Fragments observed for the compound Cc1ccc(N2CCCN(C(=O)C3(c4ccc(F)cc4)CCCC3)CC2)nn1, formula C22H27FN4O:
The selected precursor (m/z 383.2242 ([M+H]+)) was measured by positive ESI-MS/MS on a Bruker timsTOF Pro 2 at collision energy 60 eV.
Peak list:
109.0454 (100) / 163.0931 (9) / 150.1034 (8) / 136.0885 (6) / 122.0719 (5) / 193.1458 (3) / 83.0296 (3)
Collision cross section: 183.2
